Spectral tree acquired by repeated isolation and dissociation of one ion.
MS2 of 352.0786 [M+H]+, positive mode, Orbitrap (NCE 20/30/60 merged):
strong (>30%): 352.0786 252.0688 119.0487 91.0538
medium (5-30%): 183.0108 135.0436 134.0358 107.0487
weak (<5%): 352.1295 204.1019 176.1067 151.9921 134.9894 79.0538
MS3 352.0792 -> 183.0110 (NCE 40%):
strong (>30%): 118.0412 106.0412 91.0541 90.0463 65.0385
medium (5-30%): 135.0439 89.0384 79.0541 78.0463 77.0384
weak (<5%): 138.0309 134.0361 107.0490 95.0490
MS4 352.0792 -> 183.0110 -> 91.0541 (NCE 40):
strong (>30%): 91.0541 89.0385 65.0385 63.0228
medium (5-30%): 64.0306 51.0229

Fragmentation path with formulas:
C15H18N3O3S2+ -(C7H11N3S)-> C8H7O3S+ -(CO3S)-> C7H7+
Formula	C15H17N3O3S2
Smiles	Cc1ccc(C(=O)Nc2nccs2)cc1S(=O)(=O)N1CCCC1
